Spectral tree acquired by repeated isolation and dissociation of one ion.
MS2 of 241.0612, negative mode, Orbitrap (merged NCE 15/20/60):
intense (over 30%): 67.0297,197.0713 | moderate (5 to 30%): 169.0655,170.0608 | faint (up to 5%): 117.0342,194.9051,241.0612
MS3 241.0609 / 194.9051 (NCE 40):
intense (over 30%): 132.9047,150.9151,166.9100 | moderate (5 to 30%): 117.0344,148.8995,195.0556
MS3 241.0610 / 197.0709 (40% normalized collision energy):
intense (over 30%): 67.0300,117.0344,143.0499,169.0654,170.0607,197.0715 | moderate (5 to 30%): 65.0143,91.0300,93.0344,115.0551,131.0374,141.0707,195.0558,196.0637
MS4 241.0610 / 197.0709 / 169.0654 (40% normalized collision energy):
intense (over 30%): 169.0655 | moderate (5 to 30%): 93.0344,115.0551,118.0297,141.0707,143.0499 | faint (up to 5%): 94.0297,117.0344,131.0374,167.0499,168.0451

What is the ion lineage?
C13H9N2O3-, minus CO2 gives C12H9N2O-, minus N2 gives C12H9O-
adduct: [M-H]-
formula: C13H10N2O3
smiles: o1c(C(=O)O)c(Cn2cccn2)c2ccccc12
name: 3-(1H-pyrazol-1-ylmethyl)-1-benzofuran-2-carboxylic acid
